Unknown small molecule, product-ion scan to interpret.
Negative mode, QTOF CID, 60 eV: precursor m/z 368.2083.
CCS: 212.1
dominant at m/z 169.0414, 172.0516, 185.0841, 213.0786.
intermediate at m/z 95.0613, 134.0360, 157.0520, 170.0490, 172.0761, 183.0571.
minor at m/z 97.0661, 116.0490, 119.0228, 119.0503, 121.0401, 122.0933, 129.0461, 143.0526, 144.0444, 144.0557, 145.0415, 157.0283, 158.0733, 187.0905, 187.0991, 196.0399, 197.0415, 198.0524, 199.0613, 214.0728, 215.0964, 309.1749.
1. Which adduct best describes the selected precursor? [M-H]-
2. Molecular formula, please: C20H27N5O2
3. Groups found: urea, pyridine, piperidine, pyrazole
4. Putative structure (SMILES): Cc1cc(C)n(-c2ccc(NC(=O)N3CCCC4(CCOCC4)C3)cn2)n1
